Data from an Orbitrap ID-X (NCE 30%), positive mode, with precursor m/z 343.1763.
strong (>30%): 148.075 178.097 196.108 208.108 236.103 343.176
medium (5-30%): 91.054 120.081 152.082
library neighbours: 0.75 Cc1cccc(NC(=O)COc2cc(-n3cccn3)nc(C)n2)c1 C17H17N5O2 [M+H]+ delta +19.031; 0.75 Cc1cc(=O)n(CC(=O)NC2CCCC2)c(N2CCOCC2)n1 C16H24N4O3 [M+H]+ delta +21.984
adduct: [M+H]+
formula: C18H22N4O3
fragments: 236.103 C11H14N3O3+; 208.108 C10H14N3O2+; 196.108 C9H14N3O2+; 178.097 C9H12N3O+; 152.082 C7H10N3O+; 148.075 C9H10NO+; 120.081 C8H10N+; 91.054 C7H7+
class: Anilides
groups: amide, benzene ring, morpholine, pyrimidine
smiles: Cc1cc(=O)n(CC(=O)N(C)c2ccccc2)c(N2CCOCC2)n1
name: N-METHYL-2-[4-METHYL-2-(MORPHOLIN-4-YL)-6-OXO-1,6-DIHYDROPYRIMIDIN-1-YL]-N-PHENYLACETAMIDE
